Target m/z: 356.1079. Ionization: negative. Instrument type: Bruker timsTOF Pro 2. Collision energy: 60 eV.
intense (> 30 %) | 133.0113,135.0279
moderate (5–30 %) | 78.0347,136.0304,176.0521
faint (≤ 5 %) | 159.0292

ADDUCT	[M+HCOO]-
NEUTRAL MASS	311.1092
PRECURSOR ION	C18H18N3O3S-
FORMULA	C17H17N3OS
RDBE	11
GROUPS	urea, benzene ring, pyridine, thiophene
SMILES	n1ccc(CNC(=O)NC(C)c2csc3ccccc23)cc1
